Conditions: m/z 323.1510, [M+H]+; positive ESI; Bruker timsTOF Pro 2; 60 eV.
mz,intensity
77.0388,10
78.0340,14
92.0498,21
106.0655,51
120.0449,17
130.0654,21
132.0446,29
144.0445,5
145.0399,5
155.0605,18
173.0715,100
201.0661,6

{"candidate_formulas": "C11H18N10S (+0.2 ppm), C12H23ClF4N2O (+0.7 ppm), C18H18N4O2 (+2.3 ppm); 39 CHNOPSFCl formulas within 10 ppm", "formula": "C18H18N4O2", "fragments": "173.0715 C10H9N2O+, 155.0605 C10H7N2+, 132.0446 C8H6NO+, 106.0655 C7H8N+, 92.0498 C6H6N+", "smiles": "CC(NC(=O)CCc1nc2ccccc2c(=O)[nH]1)c1ccccn1", "name": "3-(4-oxo-3,4-dihydroquinazolin-2-yl)-N-[1-(pyridin-2-yl)ethyl]propanamide"}
